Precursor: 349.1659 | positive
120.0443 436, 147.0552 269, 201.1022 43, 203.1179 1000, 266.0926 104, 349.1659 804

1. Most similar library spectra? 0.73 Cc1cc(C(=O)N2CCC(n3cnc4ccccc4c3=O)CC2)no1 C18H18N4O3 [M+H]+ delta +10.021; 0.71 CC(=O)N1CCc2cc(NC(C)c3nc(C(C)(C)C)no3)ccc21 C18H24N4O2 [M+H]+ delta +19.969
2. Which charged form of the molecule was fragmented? [M+H]+
3. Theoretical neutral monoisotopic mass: 348.1586
4. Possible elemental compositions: C20H20N4O2 (0.0 ppm), C15H23F3N4S (-2.7 ppm), C18H25N2O3P (-4.8 ppm); 31 CHNOPSFCl formulas within 5 ppm
5. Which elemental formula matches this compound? C20H20N4O2
6. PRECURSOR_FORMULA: C20H21N4O2+
7. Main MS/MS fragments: 203.1179 C12H15N2O+; 201.1022 C12H13N2O+; 147.0552 C8H7N2O+; 120.0443 C7H6NO+
8. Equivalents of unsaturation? 13
9. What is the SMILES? Cc1ccncc1C(=O)N1CCC(n2cnc3ccccc3c2=O)CC1
10. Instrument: Orbitrap ID-X
11. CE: NCE 20%
